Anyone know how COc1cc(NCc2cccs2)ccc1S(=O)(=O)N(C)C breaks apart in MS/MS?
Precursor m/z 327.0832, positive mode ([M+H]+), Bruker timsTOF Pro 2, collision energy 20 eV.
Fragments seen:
major, over 30%: [97.0109	234.0591	282.0261]
moderate, 5 to 30%: [184.0766	188.0535	218.0640	284.0222]
minor, up to 5%: [236.0568]
Collision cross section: 174.8
